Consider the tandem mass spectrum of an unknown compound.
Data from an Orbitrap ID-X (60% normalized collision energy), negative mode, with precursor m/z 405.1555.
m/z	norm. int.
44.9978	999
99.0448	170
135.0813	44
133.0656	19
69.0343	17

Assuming [M+HCOO]-, subtracting the adduct gives 405.1555 - 44.9982 = 360.1573 Da for the neutral.
formula_candidates=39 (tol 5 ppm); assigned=C20H24O6; error=0.0 ppm; rdbe=9
Product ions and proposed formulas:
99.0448 C5H7O2-, loss of C16H18O6
44.9978 CHO2-, loss of C20H24O6
Which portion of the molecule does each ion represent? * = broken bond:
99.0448 *OC(=O)C(C)=CC
What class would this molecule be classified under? Prenol lipids / Terpene lactones
In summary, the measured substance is C=C1C(=O)OC2C(OC(=O)C(C)=CC)C(C)=CC(=O)C=C(C)CC(O)C12, of composition C20H24O6.
